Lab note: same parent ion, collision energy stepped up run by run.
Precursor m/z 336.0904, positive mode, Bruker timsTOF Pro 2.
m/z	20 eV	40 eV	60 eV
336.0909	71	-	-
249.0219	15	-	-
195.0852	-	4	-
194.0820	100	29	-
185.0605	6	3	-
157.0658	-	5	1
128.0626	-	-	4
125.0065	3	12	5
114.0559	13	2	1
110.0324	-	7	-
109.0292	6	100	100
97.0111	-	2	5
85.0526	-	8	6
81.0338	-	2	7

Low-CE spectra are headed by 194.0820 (C10H12NO3+); high-CE spectra are headed by 109.0292 (C6H5O2+).
1. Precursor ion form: [M+H]+
2. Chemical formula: C16H17NO5S
3. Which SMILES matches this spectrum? C1CN(C(=O)c2occc2CS(=O)(=O)c2ccccc2)CCO1
